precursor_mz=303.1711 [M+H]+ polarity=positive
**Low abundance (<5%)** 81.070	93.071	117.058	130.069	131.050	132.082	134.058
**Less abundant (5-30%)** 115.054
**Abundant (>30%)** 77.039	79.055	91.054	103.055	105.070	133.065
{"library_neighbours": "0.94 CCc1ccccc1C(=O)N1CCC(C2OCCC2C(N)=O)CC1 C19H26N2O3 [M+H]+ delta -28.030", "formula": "C17H22N2O3", "smiles": "O=C(NCCC1=CCOCC1)NC1c2ccccc2CC1O", "name": "1-[2-(3,6-dihydro-2H-pyran-4-yl)ethyl]-3-(2-hydroxy-2,3-dihydro-1H-inden-1-yl)urea", "instrument": "Bruker timsTOF Pro 2", "collision_energy": "60 eV", "ccs": "235.0"}
